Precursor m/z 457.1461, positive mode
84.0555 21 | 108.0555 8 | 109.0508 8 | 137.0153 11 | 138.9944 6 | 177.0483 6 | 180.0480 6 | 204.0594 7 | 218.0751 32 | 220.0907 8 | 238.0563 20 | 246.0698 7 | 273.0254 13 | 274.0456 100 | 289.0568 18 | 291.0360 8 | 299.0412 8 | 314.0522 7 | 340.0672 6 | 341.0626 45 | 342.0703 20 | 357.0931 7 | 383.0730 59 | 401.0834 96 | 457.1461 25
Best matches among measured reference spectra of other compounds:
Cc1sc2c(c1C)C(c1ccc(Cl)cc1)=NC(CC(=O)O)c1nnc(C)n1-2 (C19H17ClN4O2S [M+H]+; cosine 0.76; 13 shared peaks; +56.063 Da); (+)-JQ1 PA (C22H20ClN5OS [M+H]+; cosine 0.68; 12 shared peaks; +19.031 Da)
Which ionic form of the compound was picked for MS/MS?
[M+H]+
Best-fit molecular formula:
C23H25ClN4O2S
Precursor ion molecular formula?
C23H26ClN4O2S+
Name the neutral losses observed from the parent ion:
C4H8 (butene) to 401.0834
IHD?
13
What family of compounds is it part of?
Thienodiazepines
Putative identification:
(-)-JQ1
In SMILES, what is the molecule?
Cc1sc2c(c1C)C(c1ccc(Cl)cc1)=NC(CC(=O)OC(C)(C)C)c1nnc(C)n1-2
Instrument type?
Orbitrap ID-X
Collision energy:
NCE 20/30/60 merged
